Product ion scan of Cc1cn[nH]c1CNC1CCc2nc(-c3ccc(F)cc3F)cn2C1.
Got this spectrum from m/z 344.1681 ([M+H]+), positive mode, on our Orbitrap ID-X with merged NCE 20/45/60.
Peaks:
mass, Abund, label
56.0495, 12, C3H6N+
68.0494, 7, C4H6N+
95.0604, 100, C5H7N2+
113.0710, 11, 
121.0761, 3, C7H9N2+
127.0355, 8, 
150.1027, 9, C8H12N3+
154.0464, 26, 
181.0574, 3, C9H7F2N2+
193.0574, 10, C10H7F2N2+
194.0652, 3, C10H8F2N2+
195.0730, 12, C10H9F2N2+
207.0731, 67, C11H9F2N2+
218.0647, 4, C12H8F2N2+
231.0733, 9, C13H9F2N2+
233.0888, 29, C13H11F2N2+
235.1046, 3, C13H13F2N2+
250.1152, 30, C13H14F2N3+
262.1150, 4, C14H14F2N3+
344.1676, 100, C18H20F2N5+
